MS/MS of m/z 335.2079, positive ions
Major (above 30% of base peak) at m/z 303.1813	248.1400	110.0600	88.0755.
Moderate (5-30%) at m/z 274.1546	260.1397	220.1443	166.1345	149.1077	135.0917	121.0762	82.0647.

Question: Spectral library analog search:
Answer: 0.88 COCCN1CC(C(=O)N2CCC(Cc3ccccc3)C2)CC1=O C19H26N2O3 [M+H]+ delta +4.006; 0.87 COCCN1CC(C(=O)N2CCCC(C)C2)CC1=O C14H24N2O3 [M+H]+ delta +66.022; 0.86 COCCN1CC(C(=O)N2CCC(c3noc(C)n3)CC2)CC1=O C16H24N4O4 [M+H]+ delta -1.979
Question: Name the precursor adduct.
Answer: [M+H]+
Question: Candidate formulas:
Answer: C17H26N4O3 (+0.4 ppm), C12H26F4N4O2 (+4.3 ppm), C17H29ClF2N2 (+5.7 ppm), C13H30N6S2 (+9.8 ppm); 20 CHNOPSFCl formulas within 10 ppm
Question: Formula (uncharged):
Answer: C17H26N4O3
Question: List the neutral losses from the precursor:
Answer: CH4O (methanol) to 303.1813
Question: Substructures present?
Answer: amide; lactam; methoxy; piperidine; pyrazole
Question: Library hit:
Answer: 1-(2-methoxyethyl)-4-[4-(3-methyl-1H-pyrazol-4-yl)piperidine-1-carbonyl]pyrrolidin-2-one
Question: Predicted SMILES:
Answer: COCCN1CC(C(=O)N2CCC(c3c[nH]nc3C)CC2)CC1=O
Question: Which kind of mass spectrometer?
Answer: Bruker timsTOF Pro 2
Question: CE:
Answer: 40 eV
Question: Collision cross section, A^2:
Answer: 167.2
